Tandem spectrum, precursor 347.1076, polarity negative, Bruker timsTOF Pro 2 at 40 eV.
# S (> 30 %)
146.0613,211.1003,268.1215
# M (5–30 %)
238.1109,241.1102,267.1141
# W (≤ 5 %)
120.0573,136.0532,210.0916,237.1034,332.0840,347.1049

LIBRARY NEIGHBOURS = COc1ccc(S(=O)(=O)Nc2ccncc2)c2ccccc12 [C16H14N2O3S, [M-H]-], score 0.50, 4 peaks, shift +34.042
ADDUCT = [M-H]-
CANDIDATE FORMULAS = C16H18FN4O2P (-0.8 ppm), C17H20N2O4S (+1.4 ppm), C10H17FN8O3S (+5.9 ppm), C13H16N8O2S (+9.1 ppm); 92 CHNOPSFCl formulas within 10 ppm
FORMULA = C17H20N2O4S
GROUPS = methoxy, sulfonamide, benzene ring, pyridine
SMILES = COc1c(C)cc(S(=O)(=O)Nc2cnc3c(c2)COCC3)cc1C
